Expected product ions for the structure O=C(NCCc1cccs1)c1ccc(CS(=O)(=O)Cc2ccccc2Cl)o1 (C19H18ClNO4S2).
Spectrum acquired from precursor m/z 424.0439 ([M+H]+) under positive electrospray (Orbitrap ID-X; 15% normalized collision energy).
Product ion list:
111.0263 98 <C6H7S+>
124.0392 162 <C6H6NO2+>
136.0393 404 <C7H6NO2+>
205.0319 940 <C11H9O2S+>
234.0586 999 <C12H12NO2S+>
235.0660 33 <C12H13NO2S+>
314.0247 57 <C13H13ClNO4S+>
424.0438 255 <C19H19ClNO4S2+>
